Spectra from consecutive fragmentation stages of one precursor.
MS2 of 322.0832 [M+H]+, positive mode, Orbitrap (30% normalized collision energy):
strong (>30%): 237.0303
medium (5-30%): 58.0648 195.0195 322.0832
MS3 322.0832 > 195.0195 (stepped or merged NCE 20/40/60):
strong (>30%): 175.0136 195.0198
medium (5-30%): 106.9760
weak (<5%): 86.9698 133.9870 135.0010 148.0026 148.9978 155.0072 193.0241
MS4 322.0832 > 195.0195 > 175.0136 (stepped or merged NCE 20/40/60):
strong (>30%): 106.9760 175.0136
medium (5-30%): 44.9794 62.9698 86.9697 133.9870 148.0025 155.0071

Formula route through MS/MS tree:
C12H15F3N3O2S+ -(C6H9NO2)-> C6H6F3N2S+ -(FH)-> C6H5F2N2S+
{"formula": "C12H14F3N3O2S", "smiles": "O=C(NC1CC1)C1CN(c2nc(C(F)(F)F)cs2)CCO1", "name": "N-cyclopropyl-4-[4-(trifluoromethyl)-1,3-thiazol-2-yl]morpholine-2-carboxamide"}
